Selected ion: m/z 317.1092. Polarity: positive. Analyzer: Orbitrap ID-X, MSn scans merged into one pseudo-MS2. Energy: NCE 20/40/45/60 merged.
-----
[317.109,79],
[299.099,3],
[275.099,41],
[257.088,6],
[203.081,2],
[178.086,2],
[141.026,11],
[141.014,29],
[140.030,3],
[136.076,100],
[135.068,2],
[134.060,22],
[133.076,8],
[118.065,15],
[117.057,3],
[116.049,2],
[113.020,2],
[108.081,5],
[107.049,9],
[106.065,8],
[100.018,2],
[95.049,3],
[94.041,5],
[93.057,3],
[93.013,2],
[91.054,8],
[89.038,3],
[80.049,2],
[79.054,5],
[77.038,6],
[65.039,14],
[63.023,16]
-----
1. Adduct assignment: [M+H]+
2. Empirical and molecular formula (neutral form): C17H14F2N2O2
3. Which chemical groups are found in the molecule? amide; benzene ring; aryl fluoride
4. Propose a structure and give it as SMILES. CC(=O)N1CCc2ccc(NC(=O)c3c(F)cccc3F)cc21
